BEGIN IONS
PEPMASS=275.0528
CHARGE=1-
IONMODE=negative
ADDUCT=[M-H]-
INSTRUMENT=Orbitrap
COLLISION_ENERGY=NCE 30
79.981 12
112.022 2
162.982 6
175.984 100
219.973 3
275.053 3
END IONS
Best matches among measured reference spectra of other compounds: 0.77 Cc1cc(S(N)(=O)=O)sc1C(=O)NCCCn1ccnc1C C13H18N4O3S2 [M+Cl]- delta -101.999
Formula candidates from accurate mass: C10H16N2O3S2 (-0.6 ppm), C10H13F5OS (-2.4 ppm), C9H16Cl2F2N2O (-2.5 ppm), C12H11F3O4 (-3.1 ppm), C8H17ClO8 (-4.1 ppm); 24 CHNOPSFCl formulas within 5 ppm
Suggest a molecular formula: C10H16N2O3S2
Which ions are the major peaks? 175.984 C5H6NO2S2-, 79.981 H2NO2S-
2D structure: CCC(C)NC(=O)c1cc(S(N)(=O)=O)c(C)s1
